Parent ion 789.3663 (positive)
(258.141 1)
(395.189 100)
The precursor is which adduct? [2M+H]+. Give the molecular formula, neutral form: C22H23FN4O2. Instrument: Bruker timsTOF Pro 2. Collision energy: 20/40/60 eV combined. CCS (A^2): 285.8.
